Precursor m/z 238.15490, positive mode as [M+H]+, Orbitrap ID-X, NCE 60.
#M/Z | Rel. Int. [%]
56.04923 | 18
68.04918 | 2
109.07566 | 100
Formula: C12H19N3O2. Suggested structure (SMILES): Cc1c(CN2CCCC(C(=O)O)C2)cnn1C.
